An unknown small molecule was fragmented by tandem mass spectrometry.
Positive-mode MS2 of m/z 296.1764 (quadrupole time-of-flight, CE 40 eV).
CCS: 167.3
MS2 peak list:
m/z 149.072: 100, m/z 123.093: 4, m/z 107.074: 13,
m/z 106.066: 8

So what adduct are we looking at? [M+H]+. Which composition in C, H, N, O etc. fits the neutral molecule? C18H21N3O. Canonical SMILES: Cc1ccc(CNC(=O)NCC2(c3ccccc3)CC2)cn1.
